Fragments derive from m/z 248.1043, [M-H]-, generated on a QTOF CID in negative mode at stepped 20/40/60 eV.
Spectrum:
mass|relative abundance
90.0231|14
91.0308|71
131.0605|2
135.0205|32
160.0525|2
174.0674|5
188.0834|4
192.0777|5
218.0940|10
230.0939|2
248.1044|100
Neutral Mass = 249.1113
Precursor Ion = C12H14N3O3-
Fragments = 218.0940 C11H12N3O2-; 91.0308 C5H3N2-; 90.0231 C5H2N2-
Neutral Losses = CH2O (formaldehyde) to 218.0940
Formula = C12H15N3O3
Rdbe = 7
Groups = amide; alcohol; nitrile; morpholine
Smiles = CC1CN(C(=O)c2cc(C#N)c[nH]2)CC(CO)O1
